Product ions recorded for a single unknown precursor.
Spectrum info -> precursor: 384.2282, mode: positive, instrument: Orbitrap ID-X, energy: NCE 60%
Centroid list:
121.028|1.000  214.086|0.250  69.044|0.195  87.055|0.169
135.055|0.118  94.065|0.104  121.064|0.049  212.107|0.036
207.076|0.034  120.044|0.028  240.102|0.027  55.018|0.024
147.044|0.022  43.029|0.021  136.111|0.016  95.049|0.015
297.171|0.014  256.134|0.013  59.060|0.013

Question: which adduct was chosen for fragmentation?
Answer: [M+H]+
Question: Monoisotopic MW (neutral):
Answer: 383.2209
Question: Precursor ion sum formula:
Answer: C22H30N3O3+
Question: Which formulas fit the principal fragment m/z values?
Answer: 121.028 C7H5O2+; 87.055 C3H7N2O+; 69.044 C3H5N2+
Question: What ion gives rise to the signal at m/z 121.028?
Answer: C7H5O2+
Question: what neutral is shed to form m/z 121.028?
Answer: C15H25N3O
Question: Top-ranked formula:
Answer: C22H29N3O3
Question: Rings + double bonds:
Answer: 10
Question: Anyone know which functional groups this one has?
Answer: amide, benzene ring
Question: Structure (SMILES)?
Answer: CC(Oc1ccc(C(=O)Nc2c(C(C)C)cccc2C(C)C)cc1)C(=O)NN
